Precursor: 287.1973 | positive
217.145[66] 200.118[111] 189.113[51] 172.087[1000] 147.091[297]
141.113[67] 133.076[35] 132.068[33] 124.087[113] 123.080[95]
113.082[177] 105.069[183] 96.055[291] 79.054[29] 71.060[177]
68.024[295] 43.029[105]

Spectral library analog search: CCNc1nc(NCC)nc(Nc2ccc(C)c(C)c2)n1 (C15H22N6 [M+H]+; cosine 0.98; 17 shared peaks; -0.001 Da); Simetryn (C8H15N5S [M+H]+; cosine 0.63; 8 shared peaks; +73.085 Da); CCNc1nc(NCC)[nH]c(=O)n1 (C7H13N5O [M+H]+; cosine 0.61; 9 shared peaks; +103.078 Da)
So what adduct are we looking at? [M+H]+
Which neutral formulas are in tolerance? C15H22N6 (-2.0 ppm), C14H26N2O4 (+2.7 ppm), C17H25F3 (-2.8 ppm)
Give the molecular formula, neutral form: C15H22N6
Which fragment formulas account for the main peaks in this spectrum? 105.069 C8H9+
Structure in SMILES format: c1(NCC)nc(NCC)nc(Nc2cc(C)cc(C)c2)n1
Instrument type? Orbitrap ID-X
Which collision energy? NCE 60%
